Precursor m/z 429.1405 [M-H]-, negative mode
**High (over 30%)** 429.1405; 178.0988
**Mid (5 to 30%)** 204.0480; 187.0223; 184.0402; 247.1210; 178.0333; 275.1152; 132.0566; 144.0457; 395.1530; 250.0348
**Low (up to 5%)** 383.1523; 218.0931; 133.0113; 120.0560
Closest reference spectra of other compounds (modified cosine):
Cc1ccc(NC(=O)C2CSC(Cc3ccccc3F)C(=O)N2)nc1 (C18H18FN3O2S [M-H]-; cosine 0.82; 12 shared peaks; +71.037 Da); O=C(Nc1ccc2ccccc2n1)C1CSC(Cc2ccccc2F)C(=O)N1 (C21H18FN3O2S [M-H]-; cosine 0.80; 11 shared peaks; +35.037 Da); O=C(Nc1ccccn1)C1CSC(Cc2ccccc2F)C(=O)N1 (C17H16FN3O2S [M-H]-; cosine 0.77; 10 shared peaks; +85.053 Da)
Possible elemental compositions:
C21H23FN4O3S (+0.7 ppm), C12H26N6O9S (-1.0 ppm), C16H21ClF2N8O2 (+7.8 ppm), C23H27Cl2F3 (+8.3 ppm); 214 CHNOPSFCl formulas within 10 ppm
Chemical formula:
C21H23FN4O3S
Structure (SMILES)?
c1cc(NC(=O)C2CSC(Cc3ccccc3F)C(=O)N2)ncc1N1CCOCC1
Which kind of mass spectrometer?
Bruker timsTOF Pro 2
Collision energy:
stepped 20/40/60 eV
CCS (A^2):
215.4
